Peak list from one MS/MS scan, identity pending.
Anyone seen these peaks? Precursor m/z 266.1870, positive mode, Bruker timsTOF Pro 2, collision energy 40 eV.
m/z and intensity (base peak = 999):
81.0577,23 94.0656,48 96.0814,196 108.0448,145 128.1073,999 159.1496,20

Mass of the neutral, [M+H]+ basis: 266.1870 - 1.0073 = 265.1797 Da
Tolerance 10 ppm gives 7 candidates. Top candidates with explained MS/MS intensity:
C7H23N9S 0.0 ppm, 87%
C14H23N3O2 +2.6 ppm, 100%
C7H20FN9O +8.4 ppm, 87%
Consensus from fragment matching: C14H23N3O2 (+2.6 ppm error, RDBE 5).
Which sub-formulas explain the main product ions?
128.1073 C7H14NO+, loss of C7H10N2O
108.0448 C6H6NO+, loss of C8H18N2O
96.0814 C6H10N+, loss of C8H14N2O2
94.0656 C6H8N+, loss of C8H16N2O2
Verdict: O=C(c1[nH]ccc1C)N(C)CC1CC(OC)CN1C (formula C14H23N3O2).
